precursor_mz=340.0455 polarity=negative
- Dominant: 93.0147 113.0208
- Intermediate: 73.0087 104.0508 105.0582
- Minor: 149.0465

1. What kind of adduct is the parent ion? [M-H]-
2. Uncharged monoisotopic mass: 341.0533
3. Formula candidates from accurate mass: C15H13F2NO4S (-1.6 ppm), C11H12F4N3O3P (-7.2 ppm), C18H9F2NO4 (+8.2 ppm), C8H18Cl2FN3O6 (-8.5 ppm), C8H7F4N7O4 (+9.4 ppm); 101 CHNOPSFCl formulas within 10 ppm
4. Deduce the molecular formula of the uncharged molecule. C15H13F2NO4S
5. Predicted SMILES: O=C(OC)c1ccc(C)c(NS(=O)(=O)c2ccc(F)cc2F)c1
6. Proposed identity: methyl 3-(2,4-difluorobenzenesulfonamido)-4-methylbenzoate
7. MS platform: Bruker timsTOF Pro 2
8. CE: 60 eV
9. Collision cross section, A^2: 171.4
